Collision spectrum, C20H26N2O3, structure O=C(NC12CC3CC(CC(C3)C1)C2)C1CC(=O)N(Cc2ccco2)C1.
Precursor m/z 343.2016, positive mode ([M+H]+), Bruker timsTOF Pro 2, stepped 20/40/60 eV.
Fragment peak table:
**big peaks [over 30%]** 81.0342; 135.1174; 275.1759
**mid-size peaks [5 to 30%]** 93.0704; 107.0860; 215.1437; 343.2024
**small peaks [up to 5%]** 77.0392; 79.0548
Ion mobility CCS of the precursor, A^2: 187.9
